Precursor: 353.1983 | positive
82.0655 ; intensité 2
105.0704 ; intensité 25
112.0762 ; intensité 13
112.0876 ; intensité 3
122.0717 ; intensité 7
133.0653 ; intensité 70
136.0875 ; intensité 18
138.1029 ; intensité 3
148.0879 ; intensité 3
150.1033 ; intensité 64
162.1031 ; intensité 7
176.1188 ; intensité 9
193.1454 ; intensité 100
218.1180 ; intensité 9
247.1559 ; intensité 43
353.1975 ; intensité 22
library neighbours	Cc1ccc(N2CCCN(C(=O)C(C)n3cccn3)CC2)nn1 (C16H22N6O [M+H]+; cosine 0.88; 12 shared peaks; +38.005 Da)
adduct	[M+H]+
candidate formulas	C17H33FO2S2 (+1.2 ppm), C20H24N4O2 (+3.1 ppm), C13H29N4O5P (+9.8 ppm); 38 CHNOPSFCl formulas within 10 ppm
formula	C20H24N4O2
fragments	193.1454 C10H17N4+, 150.1033 C8H12N3+, 133.0653 C9H9O+
rdbe	11
smiles	Cc1ccc(N2CCCN(C(=O)C3CCc4ccccc4O3)CC2)nn1
instrument	Bruker timsTOF Pro 2
collision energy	40 eV
ccs	171.8
